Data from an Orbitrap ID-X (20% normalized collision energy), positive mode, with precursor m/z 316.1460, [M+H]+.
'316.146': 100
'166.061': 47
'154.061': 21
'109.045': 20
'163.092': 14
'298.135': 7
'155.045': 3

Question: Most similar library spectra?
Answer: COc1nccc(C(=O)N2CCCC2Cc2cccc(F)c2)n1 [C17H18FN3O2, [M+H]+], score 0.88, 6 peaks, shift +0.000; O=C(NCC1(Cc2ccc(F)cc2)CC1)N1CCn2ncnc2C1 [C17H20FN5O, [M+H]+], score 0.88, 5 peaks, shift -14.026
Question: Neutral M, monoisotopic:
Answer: 315.1383
Question: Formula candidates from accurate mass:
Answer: C17H18FN3O2 (+1.3 ppm), C12H21F4N3S (-1.6 ppm), C15H23FNO3P (-3.9 ppm); 18 CHNOPSFCl formulas within 5 ppm
Question: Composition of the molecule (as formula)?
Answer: C17H18FN3O2
Question: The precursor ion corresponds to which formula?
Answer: C17H19FN3O2+
Question: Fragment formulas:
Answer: 298.135 C17H17FN3O+; 166.061 C7H8N3O2+; 163.092 C11H12F+; 154.061 C6H8N3O2+; 109.045 C7H6F+
Question: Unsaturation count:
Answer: 10
Question: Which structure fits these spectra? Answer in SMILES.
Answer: COc1cc(C(=O)N2CCCC2Cc2ccc(F)cc2)ncn1
